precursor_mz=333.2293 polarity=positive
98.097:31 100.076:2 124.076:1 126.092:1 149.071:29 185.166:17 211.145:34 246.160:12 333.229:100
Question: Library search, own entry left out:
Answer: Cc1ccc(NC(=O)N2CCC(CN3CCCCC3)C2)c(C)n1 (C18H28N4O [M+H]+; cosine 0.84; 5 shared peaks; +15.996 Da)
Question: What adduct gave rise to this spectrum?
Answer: [M+H]+
Question: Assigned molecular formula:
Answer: C18H28N4O2
Question: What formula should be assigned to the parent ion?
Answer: C18H29N4O2+
Question: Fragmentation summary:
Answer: 211.145 C11H19N2O2+; 149.071 C8H9N2O+; 98.097 C6H12N+
Question: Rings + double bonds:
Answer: 7
Question: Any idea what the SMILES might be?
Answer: Cc1cncc(CNC(=O)N2CCC(CN3CCOCC3)CC2)c1
Question: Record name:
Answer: N-[(5-methylpyridin-3-yl)methyl]-4-[(morpholin-4-yl)methyl]piperidine-1-carboxamide
Question: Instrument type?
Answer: Bruker timsTOF Pro 2
Question: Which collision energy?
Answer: 20 eV
Question: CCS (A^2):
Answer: 176.3
